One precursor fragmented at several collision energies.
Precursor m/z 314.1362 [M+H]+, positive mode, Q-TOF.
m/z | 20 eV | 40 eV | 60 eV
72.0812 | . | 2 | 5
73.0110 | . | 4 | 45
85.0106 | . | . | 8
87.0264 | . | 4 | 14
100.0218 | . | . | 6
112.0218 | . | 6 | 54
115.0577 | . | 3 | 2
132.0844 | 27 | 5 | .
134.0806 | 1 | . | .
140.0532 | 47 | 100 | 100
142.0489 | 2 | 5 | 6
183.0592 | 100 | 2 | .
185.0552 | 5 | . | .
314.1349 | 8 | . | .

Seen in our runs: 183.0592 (C8H11N2OS+) tops the low-energy scan, 140.0532 (C7H10NS+) tops the high-energy scan.
Major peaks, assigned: 183.0592 C8H11N2OS+, 140.0532 C7H10NS+, 132.0844 C6H14NS+, 112.0218 C5H6NS+, 87.0264 C4H7S+, 73.0110 C3H5S+
Identify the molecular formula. C14H23N3OS2
Structure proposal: CCC(NC(=O)N1CCSC(C)(C)C1)c1ncc(C)s1
